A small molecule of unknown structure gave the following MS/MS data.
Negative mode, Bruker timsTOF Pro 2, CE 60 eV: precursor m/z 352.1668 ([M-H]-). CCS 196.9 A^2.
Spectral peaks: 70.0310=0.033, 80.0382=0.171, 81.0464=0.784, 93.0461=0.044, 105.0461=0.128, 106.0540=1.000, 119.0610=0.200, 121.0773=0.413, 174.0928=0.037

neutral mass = 353.1739
precursor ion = C20H22N3O3-
fragments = 121.0773 C7H9N2-; 106.0540 C6H6N2-; 81.0464 C4H5N2-
formula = C20H23N3O3
rdbe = 11
groups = carboxylic acid; amide; benzene ring; pyrrolidine; imidazole
smiles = Cn1cncc1C1CN(C(=O)C2CC(c3ccccc3)C2)CC1C(=O)O
